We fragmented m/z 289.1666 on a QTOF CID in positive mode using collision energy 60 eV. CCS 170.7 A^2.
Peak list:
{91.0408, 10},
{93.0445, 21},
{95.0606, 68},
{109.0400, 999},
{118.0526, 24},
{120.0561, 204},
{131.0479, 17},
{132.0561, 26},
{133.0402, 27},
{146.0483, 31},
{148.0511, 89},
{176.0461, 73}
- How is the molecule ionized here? [M+H]+
- Precursor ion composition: C15H21N4O2+
- Peak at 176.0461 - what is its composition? C8H6N3O2+
- Anyone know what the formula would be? C15H20N4O2
- How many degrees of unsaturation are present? 8
- List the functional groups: amide; pyrazole
- Enter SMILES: CC(C)C1CC1CNC(=O)c1cc(-c2ccn(C)n2)on1
